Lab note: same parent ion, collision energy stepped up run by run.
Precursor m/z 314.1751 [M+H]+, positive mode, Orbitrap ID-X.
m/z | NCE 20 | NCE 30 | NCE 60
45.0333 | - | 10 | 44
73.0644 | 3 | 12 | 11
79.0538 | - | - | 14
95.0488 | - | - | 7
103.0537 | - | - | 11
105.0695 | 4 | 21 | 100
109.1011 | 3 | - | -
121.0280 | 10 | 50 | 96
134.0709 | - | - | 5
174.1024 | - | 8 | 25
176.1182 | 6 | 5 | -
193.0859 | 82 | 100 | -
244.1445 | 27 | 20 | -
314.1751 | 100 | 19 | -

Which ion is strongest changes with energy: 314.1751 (C19H24NO3+) at the low end, 105.0695 (C8H9+) at the high end.
What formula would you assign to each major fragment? 193.0859 C11H13O3+, 121.0280 C7H5O2+, 105.0695 C8H9+, 103.0537 C8H7+, 79.0538 C6H7+, 73.0644 C4H9O+, 45.0333 C2H5O+. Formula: C19H23NO3. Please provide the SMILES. CCOCCOc1ccc(C(=O)NCCc2ccccc2)cc1.
